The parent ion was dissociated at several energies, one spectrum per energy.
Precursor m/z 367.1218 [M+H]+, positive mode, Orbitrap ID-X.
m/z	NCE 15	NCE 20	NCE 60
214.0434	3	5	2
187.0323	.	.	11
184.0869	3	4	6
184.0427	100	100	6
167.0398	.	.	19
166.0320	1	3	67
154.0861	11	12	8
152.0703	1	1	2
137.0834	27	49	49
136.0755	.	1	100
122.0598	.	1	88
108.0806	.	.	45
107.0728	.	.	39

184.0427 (C8H10NO2S+) is most intense at low collision energy but is overtaken by 136.0755 (C8H10NO+) at high collision energy.
1. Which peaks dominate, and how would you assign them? 184.0427 C8H10NO2S+; 167.0398 C8H9NOS+; 166.0320 C8H8NOS+; 137.0834 C8H11NO+; 136.0755 C8H10NO+; 122.0598 C7H8NO+; 108.0806 C7H10N+; 107.0728 C7H9N+
2. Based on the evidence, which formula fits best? C19H18N4O2S
3. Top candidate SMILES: c1cc2nc([S+]([O-])Cc3nccc(OC)c3C)[nH]c2cc1-n1cccc1
